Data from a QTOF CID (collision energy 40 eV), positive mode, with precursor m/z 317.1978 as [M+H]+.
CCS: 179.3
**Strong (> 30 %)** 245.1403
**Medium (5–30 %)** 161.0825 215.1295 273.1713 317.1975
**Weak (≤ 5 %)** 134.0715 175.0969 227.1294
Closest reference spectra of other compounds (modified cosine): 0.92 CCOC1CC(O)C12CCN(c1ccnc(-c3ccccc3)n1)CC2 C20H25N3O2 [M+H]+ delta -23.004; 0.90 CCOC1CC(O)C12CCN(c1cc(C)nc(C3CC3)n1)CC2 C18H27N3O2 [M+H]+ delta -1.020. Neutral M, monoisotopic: 316.1899. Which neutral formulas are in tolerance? C12H27F3N4S (-1.0 ppm), C14H25FN4O3 (-1.7 ppm), C17H24N4O2 (+1.9 ppm), C16H29ClN2O2 (-3.9 ppm), C16H28O6 (+6.1 ppm); 18 CHNOPSFCl formulas within 10 ppm. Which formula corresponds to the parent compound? C17H24N4O2. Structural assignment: C1(O)CC(OCC)C12CCN(c1nc(C)nc3[nH]ccc13)CC2.
